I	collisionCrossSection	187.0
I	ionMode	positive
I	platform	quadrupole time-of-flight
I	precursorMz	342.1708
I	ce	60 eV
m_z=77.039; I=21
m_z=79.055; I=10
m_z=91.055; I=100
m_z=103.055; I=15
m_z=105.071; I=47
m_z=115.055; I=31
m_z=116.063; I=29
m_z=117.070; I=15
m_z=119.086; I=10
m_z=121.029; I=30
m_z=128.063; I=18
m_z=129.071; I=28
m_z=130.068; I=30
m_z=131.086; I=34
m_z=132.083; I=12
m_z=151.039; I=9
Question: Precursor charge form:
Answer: [M+H]+
Question: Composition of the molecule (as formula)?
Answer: C20H23NO4
Question: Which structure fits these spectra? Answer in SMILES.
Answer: CC1c2ccccc2CCN1CC(O)COc1ccc(C(=O)O)cc1
